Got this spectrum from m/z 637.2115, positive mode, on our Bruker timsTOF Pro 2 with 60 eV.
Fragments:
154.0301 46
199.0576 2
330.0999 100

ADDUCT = [2M+Na]+
FORMULA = C13H17N5O2S
FRAGMENTS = 154.0301 C5H9NNaOS+
SMILES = COc1ccc(-n2cnnc2SCC(=O)NC(C)C)cn1
